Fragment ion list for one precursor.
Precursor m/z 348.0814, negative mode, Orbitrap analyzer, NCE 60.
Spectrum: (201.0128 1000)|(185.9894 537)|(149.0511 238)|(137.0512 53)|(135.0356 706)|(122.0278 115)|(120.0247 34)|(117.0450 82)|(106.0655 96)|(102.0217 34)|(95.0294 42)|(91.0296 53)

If [M-H]- is correct, the neutral compound is 348.0814 + 1.0073 = 349.0887 Da.
52 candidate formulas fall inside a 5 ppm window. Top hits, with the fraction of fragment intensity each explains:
C10H17FN7O2PS +0.2 ppm, 100%
C9H13F2N9O2S +1.7 ppm, 100%
C16H16FN3O3S -2.8 ppm, 100%
Coverage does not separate C16H16FN3O3S from C9H13F2N9O2S; the formula is C16H16FN3O3S (-2.8 ppm, RDBE 10).
Fragment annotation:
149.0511 C8H6FN2-, loss of C8H9NO3S
137.0512 C7H6FN2-, loss of C9H9NO3S
135.0356 C7H4FN2-, loss of C9H11NO3S
120.0247 C7H3FN-, loss of C9H12N2O3S
117.0450 C7H5N2-, loss of C9H10FNO3S
106.0655 C7H8N-, loss of C9H7FN2O3S
95.0294 C6H4F-, loss of C10H11N3O3S
Fragment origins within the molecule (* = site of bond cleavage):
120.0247 *c1cc(F)ccc1N(*)C
106.0655 *Nc1ccccc1C
95.0294 *c1ccc(F)cc1*
The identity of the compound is Cc1ccccc1NC(=O)CN1c2cc(F)ccc2N(C)S1(=O)=O, formula C16H16FN3O3S.
